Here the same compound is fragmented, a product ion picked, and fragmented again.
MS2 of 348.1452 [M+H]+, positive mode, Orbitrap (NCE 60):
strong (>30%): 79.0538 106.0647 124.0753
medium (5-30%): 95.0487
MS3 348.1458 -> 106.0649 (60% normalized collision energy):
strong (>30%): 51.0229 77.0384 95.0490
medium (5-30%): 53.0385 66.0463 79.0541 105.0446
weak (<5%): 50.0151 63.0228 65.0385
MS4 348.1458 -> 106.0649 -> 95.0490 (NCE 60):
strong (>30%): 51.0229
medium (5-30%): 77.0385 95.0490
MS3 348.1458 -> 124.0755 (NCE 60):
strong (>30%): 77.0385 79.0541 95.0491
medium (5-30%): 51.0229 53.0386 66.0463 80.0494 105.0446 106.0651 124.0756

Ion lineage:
C19H18N5O2+ -(C12H10N4O2)-> C7H8N+
FORMULA	C19H17N5O2
SMILES	Cc1cnc(-c2nc(-c3cccc(-n4c(C)c[nH]c4=O)c3)no2)c(C)c1
NAME	1-{3-[5-(3,5-dimethylpyridin-2-yl)-1,2,4-oxadiazol-3-yl]phenyl}-5-methyl-2,3-dihydro-1H-imidazol-2-one
